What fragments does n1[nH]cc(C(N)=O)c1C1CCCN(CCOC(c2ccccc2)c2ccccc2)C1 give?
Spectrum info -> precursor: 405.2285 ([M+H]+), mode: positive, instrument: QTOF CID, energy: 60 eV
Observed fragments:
mass	rel. int.	ion
128.063	0.02
141.071	0.03
151.055	0.06
152.063	0.69
165.071	0.69	C13H9+
166.078	0.31	C13H10+
167.086	1.00	C13H11+
